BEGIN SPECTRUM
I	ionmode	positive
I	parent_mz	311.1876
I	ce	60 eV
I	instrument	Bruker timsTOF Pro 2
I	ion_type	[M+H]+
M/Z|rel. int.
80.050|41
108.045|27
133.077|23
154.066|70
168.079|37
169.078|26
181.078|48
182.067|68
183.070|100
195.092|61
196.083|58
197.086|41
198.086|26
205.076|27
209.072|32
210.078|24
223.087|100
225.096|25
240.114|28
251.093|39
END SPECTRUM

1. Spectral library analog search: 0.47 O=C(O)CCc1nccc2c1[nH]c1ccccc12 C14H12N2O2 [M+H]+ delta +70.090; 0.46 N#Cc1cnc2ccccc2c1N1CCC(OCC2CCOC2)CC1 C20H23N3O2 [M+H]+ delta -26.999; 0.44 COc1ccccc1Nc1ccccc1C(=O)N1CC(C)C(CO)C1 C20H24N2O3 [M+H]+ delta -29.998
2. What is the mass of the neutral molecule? 310.1794
3. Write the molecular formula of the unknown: C18H22N4O
4. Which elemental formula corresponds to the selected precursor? C18H23N4O+
5. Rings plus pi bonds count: 10
6. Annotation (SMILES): CCc1nc(C)ncc1C(=O)N1CCN(CC)c2ccccc21
